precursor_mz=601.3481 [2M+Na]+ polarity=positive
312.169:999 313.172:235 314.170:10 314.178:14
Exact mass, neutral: 289.1790
Composition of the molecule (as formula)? C16H23N3O2
Formula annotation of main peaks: 312.169 C16H23N3NaO2+
Which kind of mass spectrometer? Bruker timsTOF Pro 2
Which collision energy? 20 eV
Collision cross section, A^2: 241.2
